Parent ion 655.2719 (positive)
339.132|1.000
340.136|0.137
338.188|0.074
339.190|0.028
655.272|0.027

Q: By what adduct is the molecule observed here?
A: [2M+Na]+
Q: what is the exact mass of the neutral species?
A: 316.1423
Q: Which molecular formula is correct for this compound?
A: C17H20N2O4
Q: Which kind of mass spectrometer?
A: Bruker timsTOF Pro 2
Q: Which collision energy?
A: 20 eV
Q: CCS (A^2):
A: 243.4
